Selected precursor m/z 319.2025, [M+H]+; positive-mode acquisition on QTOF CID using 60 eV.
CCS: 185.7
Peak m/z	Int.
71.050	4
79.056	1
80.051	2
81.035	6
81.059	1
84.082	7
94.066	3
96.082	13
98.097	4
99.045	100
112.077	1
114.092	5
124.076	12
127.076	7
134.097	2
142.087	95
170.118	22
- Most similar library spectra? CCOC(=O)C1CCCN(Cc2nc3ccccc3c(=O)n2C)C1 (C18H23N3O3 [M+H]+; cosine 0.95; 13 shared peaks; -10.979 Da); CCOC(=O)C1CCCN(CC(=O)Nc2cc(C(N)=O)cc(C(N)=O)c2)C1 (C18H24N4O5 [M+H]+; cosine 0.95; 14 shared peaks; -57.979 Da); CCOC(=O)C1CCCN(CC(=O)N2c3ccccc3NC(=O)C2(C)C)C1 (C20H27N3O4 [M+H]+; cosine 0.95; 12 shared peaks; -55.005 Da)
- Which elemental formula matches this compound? C18H26N2O3
- The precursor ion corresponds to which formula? C18H27N2O3+
- Determine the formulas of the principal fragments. 170.118 C9H16NO2+, 142.087 C7H12NO2+, 99.045 C5H7O2+
- SMILES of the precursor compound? CCOC(=O)C1CCCN(CC(=O)Nc2cc(C)cc(C)c2)C1
